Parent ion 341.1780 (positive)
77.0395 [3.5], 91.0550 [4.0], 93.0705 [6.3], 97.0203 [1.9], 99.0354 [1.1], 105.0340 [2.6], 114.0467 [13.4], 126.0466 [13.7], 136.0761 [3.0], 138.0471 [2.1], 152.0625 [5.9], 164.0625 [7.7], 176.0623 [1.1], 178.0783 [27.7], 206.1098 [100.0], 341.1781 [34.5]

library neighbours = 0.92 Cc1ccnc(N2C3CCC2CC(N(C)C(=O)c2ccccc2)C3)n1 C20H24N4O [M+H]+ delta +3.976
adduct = [M+H]+
formula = C19H21FN4O
precursor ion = C19H22FN4O+
fragments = 206.1098 C11H13FN3+; 178.0783 C9H9FN3+; 164.0625 C8H7FN3+; 126.0466 C5H5FN3+; 114.0467 C4H5FN3+
rdbe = 11
smiles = C1C(N(C)C(=O)c2ccccc2)CC2CCC1N2c1ncc(F)cn1
name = N-[8-(5-fluoropyrimidin-2-yl)-8-azabicyclo[3.2.1]octan-3-yl]-N-methylbenzamide
instrument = Bruker timsTOF Pro 2
collision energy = 20/40/60 eV combined
ccs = 171.4
